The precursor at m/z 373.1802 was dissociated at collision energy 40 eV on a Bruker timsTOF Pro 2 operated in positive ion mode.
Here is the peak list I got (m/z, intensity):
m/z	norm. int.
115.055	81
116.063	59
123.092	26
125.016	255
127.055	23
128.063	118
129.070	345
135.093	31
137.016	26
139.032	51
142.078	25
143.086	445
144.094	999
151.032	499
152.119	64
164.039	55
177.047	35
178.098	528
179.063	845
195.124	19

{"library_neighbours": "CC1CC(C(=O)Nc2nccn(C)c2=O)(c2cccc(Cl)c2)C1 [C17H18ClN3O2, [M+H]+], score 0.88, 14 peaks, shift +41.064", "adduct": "[M+H]+", "formula": "C20H25ClN4O", "smiles": "CC1CC1C(NC(=O)N1CCCC(c2ncc[nH]2)C1)c1ccc(Cl)cc1", "name": "N-[(4-chlorophenyl)(2-methylcyclopropyl)methyl]-3-(1H-imidazol-2-yl)piperidine-1-carboxamide"}
